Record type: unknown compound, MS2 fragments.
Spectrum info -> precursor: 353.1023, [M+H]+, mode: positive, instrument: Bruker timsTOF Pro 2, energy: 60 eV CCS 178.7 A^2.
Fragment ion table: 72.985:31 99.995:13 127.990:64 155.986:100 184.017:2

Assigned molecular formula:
C15H17ClN4O4
Please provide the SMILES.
CCOc1ncc(C(=O)NC2COCC2Oc2cn[nH]c2)cc1Cl
